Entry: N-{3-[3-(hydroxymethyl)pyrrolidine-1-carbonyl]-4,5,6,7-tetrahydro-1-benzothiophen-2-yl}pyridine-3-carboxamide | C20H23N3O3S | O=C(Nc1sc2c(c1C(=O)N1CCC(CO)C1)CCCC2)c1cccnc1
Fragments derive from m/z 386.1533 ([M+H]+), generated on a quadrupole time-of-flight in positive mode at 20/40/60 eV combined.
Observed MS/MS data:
Peak: 78.0341 / 205, Peak: 84.0810 / 97, Peak: 102.0917 / 999, Peak: 106.0290 / 513, Peak: 285.0693 / 779
Peak: 287.0675 / 54, Peak: 386.1550 / 23
Ion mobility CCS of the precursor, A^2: 194.5
